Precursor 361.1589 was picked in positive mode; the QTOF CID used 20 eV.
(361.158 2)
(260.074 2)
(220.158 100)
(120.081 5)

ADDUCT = [M+H]+
CANDIDATE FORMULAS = C10H25ClN6O6 (-2.2 ppm), C19H24N2O3S (+2.4 ppm), C17H26F2N2S2 (+3.0 ppm), C11H23ClF2N6O3 (+7.8 ppm); 86 CHNOPSFCl formulas within 10 ppm
FORMULA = C19H24N2O3S
NAME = 3-[N-(4-methylphenyl)benzenesulfonamido]-N-propylpropanamide
SMILES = CCCNC(=O)CCN(c1ccc(C)cc1)S(=O)(=O)c1ccccc1
